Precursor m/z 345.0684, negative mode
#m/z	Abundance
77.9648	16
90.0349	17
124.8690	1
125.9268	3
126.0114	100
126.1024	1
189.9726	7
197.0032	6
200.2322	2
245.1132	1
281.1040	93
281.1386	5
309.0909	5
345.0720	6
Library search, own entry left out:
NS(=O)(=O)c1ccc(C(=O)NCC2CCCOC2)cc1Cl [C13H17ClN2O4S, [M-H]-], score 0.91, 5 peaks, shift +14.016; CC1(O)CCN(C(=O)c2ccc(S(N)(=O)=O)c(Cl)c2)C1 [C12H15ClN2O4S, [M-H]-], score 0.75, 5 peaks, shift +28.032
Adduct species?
[M-H]-
Possible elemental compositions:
C14H19ClN2O4S (+0.8 ppm), C16H10N8S (+2.2 ppm), C9H17ClF2N6O2S (-9.7 ppm), C10H14F4N4O3S (+9.8 ppm); 114 CHNOPSFCl formulas within 10 ppm
Top-ranked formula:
C14H19ClN2O4S
What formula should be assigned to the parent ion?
C14H18ClN2O4S-
Which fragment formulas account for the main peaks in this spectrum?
309.0909 C14H17N2O4S-, 197.0032 C7H5N2O3S-, 189.9726 C6H5ClNO2S-, 126.0114 C6H5ClN-, 77.9648 NO2S-
Can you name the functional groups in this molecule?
amide; sulfonamide; benzene ring; aryl chloride
Identify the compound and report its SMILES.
CC1(C)CC(NC(=O)c2ccc(S(N)(=O)=O)c(Cl)c2)CCO1
Instrument:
Bruker timsTOF Pro 2
Collision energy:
40 eV
Collision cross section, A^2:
198.6
